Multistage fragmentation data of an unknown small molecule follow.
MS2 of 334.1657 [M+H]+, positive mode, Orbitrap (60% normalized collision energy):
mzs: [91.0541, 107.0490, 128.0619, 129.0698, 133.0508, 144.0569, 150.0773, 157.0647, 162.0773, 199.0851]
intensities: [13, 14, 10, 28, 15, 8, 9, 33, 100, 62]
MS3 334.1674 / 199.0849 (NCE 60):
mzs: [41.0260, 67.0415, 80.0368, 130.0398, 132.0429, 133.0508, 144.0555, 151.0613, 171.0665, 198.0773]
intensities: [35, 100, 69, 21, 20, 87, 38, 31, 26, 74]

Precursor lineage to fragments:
C19H20N5O+, minus C9H11O gives C10H9N5+
1. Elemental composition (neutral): C19H19N5O
2. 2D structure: Cn1ncc2c(N3CCCC4(C=Cc5ccccc5O4)C3)ncnc21
